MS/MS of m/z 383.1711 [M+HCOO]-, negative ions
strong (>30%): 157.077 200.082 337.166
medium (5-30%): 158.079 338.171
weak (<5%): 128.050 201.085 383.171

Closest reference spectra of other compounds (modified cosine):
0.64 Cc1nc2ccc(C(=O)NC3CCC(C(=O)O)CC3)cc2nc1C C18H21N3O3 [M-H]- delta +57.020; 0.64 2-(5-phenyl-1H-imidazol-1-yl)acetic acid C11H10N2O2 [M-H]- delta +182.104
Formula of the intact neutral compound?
C19H22N4O2
Structural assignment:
c1c(CNC(=O)NCc2c(CC)noc2CC)ccc2ncccc12
Instrument:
Bruker timsTOF Pro 2
Energy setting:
stepped 20/40/60 eV
CCS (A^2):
206.4
